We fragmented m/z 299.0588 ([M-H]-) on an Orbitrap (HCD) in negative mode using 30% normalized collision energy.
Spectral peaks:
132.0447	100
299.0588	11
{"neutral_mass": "300.0666", "formula": "C16H13ClN2O2", "groups": "amide, benzene ring, pyridine, furan, aryl chloride", "smiles": "Cc1ccc2oc(C(=O)Nc3cccc(Cl)c3C)cc2n1"}
